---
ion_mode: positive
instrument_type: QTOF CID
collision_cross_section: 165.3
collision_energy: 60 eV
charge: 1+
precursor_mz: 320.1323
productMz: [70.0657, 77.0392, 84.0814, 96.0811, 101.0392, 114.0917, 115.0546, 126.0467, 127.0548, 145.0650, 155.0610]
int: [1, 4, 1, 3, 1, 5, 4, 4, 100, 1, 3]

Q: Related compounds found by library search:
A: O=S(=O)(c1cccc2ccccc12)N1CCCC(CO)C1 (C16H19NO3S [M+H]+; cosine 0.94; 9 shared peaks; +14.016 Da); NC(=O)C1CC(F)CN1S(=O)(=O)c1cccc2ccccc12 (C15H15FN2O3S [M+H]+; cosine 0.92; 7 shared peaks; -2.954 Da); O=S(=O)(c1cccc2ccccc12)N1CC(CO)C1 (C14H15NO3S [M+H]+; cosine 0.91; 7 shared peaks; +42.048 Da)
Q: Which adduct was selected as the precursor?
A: [M+H]+
Q: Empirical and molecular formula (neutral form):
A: C17H21NO3S
Q: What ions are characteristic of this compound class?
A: 77.0392 = phenyl
Q: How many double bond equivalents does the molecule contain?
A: 8
Q: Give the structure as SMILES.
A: COCC1CCCN(S(=O)(=O)c2cccc3ccccc23)C1
